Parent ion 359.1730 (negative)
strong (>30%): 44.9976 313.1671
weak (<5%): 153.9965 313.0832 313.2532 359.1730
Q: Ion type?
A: [M+HCOO]-
Q: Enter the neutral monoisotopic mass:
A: 314.1743
Q: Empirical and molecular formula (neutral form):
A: C17H22N4O2
Q: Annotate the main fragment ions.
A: 313.1671 C17H21N4O2-
Q: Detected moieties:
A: amide, alcohol, aniline nitrogen, benzene ring, pyrimidine
Q: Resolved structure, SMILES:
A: CCC(C)C(CO)NC(=O)c1cccc(Nc2ncccn2)c1
Q: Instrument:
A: Orbitrap ID-X
Q: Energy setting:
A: 15% (normalized)
